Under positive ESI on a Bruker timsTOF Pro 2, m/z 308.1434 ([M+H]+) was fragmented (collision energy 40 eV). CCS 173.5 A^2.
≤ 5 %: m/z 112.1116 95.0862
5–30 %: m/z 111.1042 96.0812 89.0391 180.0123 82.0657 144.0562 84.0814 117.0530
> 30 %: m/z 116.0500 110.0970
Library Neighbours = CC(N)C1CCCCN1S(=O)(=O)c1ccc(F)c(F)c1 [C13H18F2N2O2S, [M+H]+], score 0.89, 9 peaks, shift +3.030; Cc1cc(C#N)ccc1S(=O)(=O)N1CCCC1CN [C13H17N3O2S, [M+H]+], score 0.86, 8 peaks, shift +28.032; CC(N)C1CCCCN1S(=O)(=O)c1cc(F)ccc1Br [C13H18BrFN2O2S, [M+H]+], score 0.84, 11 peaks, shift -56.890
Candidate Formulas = C12H22FN3O3S (-1.5 ppm), C15H21N3O2S (+2.2 ppm), C12H25N3O2S2 (-8.8 ppm); 30 CHNOPSFCl formulas within 10 ppm
Formula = C15H21N3O2S
Precursor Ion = C15H22N3O2S+
Diagnostic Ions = 84.0814 = tetrahydropyridinium (piperidine type)
Rdbe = 7
Smiles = Cc1cc(C#N)ccc1S(=O)(=O)N1CCCCC1C(C)N
